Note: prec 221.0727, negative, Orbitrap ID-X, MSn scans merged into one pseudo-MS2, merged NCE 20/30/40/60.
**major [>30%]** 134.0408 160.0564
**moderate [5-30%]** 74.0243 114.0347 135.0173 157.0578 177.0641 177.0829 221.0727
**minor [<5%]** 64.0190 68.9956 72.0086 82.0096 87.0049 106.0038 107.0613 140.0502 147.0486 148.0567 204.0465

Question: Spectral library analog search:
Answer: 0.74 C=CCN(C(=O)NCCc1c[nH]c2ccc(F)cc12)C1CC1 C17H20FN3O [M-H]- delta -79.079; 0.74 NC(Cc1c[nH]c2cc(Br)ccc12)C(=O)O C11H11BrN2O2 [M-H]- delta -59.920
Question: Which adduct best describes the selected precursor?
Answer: [M-H]-
Question: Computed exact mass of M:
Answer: 222.0805
Question: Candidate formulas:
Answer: C6H12ClFN6 (+1.7 ppm), C11H11FN2O2 (-2.2 ppm), C14H10N2O (+3.0 ppm), C12H15O2P (-4.5 ppm)
Question: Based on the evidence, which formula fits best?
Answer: C11H11FN2O2
Question: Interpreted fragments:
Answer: 177.0829 C10H10FN2-, 160.0564 C10H7FN-, 134.0408 C8H5FN-, 114.0347 C8H4N-, 74.0243 C2H4NO2-
Question: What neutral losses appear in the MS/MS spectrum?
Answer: CO2 (carbon dioxide) to 177.0829
Question: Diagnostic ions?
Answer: 74.0243 = glycinate
Question: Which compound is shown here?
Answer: 6-Fluoro-DL-tryptophan
Question: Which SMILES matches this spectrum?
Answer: NC(Cc1c[nH]c2cc(F)ccc12)C(=O)O
